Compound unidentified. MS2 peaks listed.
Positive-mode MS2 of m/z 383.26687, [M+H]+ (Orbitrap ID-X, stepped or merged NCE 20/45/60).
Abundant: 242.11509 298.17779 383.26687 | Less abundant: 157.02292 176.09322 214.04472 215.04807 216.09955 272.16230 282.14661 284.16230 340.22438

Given [M+H]+, one obtains M = 383.26687 - 1.0073 = 382.2596 Da.
Of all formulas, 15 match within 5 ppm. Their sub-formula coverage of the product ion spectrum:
C22H33F3N2 0.0 ppm, 82%
C17H39N2O5P -0.2 ppm, 82%
C20H30N8 +0.7 ppm, 87%
C16H35FN4O5 +1.2 ppm, 82%
With C20H30N8, the peak at m/z 176.09322 becomes C8H10N5+; with C22H33F3N2 it stays unassigned.
Preferred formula C20H30N8 -- +0.7 ppm, RDBE 10, strongest fragment support.
Sub-formulas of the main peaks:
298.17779 C15H20N7+, loss of C5H11N
284.16230 C14H18N7+, loss of C6H13N
272.16230 C13H18N7+, loss of C7H13N
242.11509 C11H12N7+, loss of C9H19N
176.09322 C8H10N5+, loss of C12H21N3
Substructures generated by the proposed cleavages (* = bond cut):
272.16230 *N(*)c1nc(Nc2cc(C(C)(C)C)[nH]n2)c2cc[nH]c2n1
What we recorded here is spastazoline, with formula C20H30N8 and SMILES c1(C(C)(C)C)cc(Nc2nc(N3CCNC(C(C)C)C3)nc3[nH]ccc23)n[nH]1.
